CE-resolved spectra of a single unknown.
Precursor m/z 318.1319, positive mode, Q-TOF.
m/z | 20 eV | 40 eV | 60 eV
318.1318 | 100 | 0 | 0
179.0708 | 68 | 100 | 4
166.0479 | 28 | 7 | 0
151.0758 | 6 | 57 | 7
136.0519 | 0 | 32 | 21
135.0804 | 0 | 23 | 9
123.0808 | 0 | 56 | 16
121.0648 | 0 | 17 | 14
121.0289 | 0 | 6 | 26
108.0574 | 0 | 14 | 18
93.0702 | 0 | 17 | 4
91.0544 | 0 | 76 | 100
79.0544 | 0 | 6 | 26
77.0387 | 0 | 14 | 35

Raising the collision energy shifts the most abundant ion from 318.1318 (C15H19F3NO3+) to 91.0544 (C7H7+).
Q: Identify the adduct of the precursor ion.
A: [M+H]+
Q: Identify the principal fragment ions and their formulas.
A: 179.0708 C10H11O3+, 166.0479 C6H7F3NO+, 151.0758 C9H11O2+, 136.0519 C8H8O2+, 135.0804 C9H11O+, 123.0808 C8H11O+, 121.0648 C8H9O+, 108.0574 C7H8O+
Q: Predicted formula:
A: C15H18F3NO3
Q: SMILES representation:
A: c1c(C(=O)N(CC=C)CC(F)(F)F)cc(OC)c(C)c1OC
Q: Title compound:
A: 3,5-dimethoxy-4-methyl-N-(prop-2-en-1-yl)-N-(2,2,2-trifluoroethyl)benzamide
